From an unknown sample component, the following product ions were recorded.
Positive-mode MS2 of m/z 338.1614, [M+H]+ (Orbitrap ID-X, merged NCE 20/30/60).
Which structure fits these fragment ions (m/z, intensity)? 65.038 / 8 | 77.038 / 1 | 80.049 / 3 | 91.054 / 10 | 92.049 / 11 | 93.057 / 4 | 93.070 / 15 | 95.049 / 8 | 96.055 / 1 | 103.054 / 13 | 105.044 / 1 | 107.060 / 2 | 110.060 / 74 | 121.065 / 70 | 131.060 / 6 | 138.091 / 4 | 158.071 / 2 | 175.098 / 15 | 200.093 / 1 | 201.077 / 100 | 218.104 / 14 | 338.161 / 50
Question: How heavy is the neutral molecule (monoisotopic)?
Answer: 337.1539
Question: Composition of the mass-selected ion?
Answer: C18H20N5O2+
Question: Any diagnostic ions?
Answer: 91.054 = benzyl/tropylium
Question: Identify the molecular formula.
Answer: C18H19N5O2
Question: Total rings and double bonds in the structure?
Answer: 12
Question: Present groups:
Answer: phenol, urea, benzene ring, pyridine, pyrazole
Question: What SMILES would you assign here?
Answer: O=C(NCCc1ccc(O)cc1)Nc1ccn(Cc2ccccn2)n1
